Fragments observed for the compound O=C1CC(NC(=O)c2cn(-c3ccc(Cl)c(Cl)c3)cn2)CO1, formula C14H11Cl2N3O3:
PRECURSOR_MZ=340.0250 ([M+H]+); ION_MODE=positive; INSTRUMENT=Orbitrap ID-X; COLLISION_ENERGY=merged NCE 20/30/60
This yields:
**S, 30-100%** 256.988
**M, 5-30%** 85.028 / 176.014 / 183.972 / 204.009 / 256.004 / 340.025
